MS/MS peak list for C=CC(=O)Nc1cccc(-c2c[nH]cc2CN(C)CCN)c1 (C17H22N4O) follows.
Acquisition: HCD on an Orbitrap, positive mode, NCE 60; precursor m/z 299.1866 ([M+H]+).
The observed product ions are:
55.0178|12 <C3H3O+>, 58.0651|100 <C3H8N+>
75.0916|16 <C3H11N2+>, 144.0809|10 <C10H10N+>
154.0654|10 <C11H8N+>, 171.0920|31 <C11H11N2+>
172.0760|9, 180.0812|10 <C13H10N+>
182.0842|11 <C12H10N2+>, 183.0921|20 <C12H11N2+>
192.0686|11 <C13H8N2+>, 207.0922|14 <C14H11N2+>
